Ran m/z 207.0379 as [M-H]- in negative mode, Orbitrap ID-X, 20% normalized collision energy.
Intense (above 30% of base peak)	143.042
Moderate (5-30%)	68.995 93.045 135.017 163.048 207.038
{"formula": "C7H7F3N2O2", "smiles": "CC(C(=O)O)n1ccc(C(F)(F)F)n1"}
